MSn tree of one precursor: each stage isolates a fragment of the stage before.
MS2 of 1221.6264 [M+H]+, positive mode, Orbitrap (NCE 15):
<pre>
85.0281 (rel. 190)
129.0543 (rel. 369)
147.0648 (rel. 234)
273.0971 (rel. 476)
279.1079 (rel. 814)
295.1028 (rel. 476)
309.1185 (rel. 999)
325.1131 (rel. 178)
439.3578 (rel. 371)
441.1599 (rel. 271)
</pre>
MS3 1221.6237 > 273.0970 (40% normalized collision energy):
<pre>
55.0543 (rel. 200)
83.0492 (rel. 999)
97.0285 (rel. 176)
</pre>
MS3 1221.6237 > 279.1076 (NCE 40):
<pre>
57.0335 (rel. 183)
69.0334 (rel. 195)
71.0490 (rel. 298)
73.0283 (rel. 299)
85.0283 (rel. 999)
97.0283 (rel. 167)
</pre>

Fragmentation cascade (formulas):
C59H97O26+ -(C47H80O19)-> C12H17O7+
C59H97O26+ -(C48H78O18)-> C11H19O8+
Give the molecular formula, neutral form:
C59H96O26
Assigned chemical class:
Prenol lipids
Pathway, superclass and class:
Terpenoids > Triterpenoids > Oleanane triterpenoids
Structure, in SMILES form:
CC1OC(OC2C(CO)OC(OCC3OC(OC(=O)C45CCC(C)(C)CC4C4=CCC6C7(C)CCC(OC8OCC(O)C(O)C8OC8OC(CO)C(O)C(O)C8O)C(C)(C)C7CCC6(C)C4(C)CC5)C(O)C(O)C3O)C(O)C2O)C(O)C(O)C1O
What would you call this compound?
Ciwujianoside A1
